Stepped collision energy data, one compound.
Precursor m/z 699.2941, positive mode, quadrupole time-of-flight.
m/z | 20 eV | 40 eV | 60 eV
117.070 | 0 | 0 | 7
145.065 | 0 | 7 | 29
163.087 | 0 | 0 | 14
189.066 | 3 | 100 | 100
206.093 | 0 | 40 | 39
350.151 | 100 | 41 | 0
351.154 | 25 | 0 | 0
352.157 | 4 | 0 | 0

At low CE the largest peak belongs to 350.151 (C20H20N3O3+); by high CE, 189.066 (C10H9N2O2+) is largest.
{"adduct": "[2M+H]+", "formula": "C20H19N3O3", "smiles": "O=C(NCCc1cc2ccccc2o1)c1ccc(N2CCNC2=O)cc1"}
